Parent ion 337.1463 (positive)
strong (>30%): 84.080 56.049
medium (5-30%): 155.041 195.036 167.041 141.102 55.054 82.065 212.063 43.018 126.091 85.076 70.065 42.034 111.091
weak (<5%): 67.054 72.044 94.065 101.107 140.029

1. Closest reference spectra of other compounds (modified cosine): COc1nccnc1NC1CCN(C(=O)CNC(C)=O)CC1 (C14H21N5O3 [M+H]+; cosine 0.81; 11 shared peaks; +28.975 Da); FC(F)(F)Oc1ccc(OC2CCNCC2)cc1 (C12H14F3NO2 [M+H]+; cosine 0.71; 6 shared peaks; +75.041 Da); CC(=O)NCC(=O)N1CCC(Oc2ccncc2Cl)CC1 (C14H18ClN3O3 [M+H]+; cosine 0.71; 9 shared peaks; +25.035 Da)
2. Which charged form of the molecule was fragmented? [M+H]+
3. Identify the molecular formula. C16H18F2N4O2
4. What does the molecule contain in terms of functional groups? amide; benzene ring; piperidine; imidazole; aryl fluoride
5. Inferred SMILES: c1c(F)c(F)cc2c1ncn2CC(=O)NC1CCN(C(C)=O)CC1
6. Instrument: Orbitrap ID-X
7. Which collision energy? NCE 60
